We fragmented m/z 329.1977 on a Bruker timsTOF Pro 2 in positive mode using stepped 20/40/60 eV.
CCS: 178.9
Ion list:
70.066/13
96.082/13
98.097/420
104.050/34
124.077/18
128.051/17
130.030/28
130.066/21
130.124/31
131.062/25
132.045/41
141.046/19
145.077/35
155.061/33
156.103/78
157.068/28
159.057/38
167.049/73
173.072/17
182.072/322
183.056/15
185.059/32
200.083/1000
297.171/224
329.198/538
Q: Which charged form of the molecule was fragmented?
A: [M+H]+
Q: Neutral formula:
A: C18H24N4O2
Q: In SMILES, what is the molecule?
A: COC1(C)CCCN(C(=O)Nc2cn(C)nc2-c2ccccc2)C1
Q: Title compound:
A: 3-methoxy-3-methyl-N-(1-methyl-3-phenyl-1H-pyrazol-4-yl)piperidine-1-carboxamide
